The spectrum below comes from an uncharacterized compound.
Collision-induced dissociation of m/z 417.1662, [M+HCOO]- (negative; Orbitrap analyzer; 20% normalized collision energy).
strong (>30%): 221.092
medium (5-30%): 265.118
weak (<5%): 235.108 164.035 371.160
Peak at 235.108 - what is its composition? C12H15N2O3-
Elemental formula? C20H24N2O5
Moieties: carboxylic acid; amide; alcohol; benzene ring; pyridine
Suggested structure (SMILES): c1(C(=O)O)cn(CCNC(=O)CC(C)C)c(C(O)c2ccccc2)cc1=O
